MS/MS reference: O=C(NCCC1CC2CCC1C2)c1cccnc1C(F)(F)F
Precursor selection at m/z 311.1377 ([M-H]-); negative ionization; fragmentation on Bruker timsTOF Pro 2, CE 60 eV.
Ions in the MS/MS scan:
strong (>30%): 146.022 [C6H3F3N-]
medium (5-30%): 68.995 [CF3-] 92.995
CCS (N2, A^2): 172.5
